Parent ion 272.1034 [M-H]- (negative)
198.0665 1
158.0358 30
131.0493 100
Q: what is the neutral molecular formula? C14H15N3O3
Calculated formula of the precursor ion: C14H14N3O3-
What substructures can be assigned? carboxylic acid; amide; benzene ring; pyrazole
Please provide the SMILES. c12cc(NC(=O)C3(C(=O)O)CC3)ccc1cn(CC)n2
Which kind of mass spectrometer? Bruker timsTOF Pro 2
Energy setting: 60 eV
Collision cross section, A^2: 172.2
